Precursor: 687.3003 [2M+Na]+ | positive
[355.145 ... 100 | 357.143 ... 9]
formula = C18H24N2O2S
instrument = Bruker timsTOF Pro 2
collision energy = 20 eV
ccs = 258.2
